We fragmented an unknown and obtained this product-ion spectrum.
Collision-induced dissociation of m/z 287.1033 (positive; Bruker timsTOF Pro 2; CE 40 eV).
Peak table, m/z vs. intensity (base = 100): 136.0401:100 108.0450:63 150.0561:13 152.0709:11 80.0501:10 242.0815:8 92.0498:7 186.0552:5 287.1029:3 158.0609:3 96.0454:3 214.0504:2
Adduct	[M+H]+
Formula	C15H14N2O4
Smiles	Cc1cc(=O)[nH]cc1C(=O)Nc1ccc2c(c1)OCCO2
